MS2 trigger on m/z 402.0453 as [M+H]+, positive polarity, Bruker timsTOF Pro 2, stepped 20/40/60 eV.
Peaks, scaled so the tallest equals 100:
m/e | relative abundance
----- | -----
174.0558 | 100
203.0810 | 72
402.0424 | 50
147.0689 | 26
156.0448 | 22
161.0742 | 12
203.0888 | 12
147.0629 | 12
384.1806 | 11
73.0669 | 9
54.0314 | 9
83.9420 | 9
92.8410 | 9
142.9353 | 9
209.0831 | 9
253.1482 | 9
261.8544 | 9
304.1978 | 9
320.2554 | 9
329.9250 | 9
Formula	C18H16BrN3O3
Smiles	O=C(CNC(=O)c1ccc2c(c1)CCC(=O)N2)Nc1ccc(Br)cc1
